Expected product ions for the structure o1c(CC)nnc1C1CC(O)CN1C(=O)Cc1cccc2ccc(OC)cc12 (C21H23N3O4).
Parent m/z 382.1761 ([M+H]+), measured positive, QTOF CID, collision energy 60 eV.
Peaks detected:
171.081:100[C12H11O+] 86.061:39[C4H8NO+] 128.063:38[C10H8+] 156.057:18 68.050:15[C4H6N+] 99.056:10[C4H7N2O+] 141.071:7[C11H9+] 115.054:2[C9H7+]
